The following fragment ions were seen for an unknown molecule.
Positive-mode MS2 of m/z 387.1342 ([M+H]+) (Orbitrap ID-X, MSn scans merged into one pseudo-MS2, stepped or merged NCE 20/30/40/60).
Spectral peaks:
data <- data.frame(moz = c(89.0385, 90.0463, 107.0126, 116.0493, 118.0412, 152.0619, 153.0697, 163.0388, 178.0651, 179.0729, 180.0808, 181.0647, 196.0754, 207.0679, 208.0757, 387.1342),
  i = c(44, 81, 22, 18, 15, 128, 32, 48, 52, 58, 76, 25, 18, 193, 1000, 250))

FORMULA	C23H18N2O4
SMILES	O=C(NCc1ccc(-c2nc3ccccc3o2)cc1)c1ccc2c(c1)OCCO2
NAME	N-[4-(1,3-benzoxazol-2-yl)benzyl]-2,3-dihydro-1,4-benzodioxine-6-carboxamide
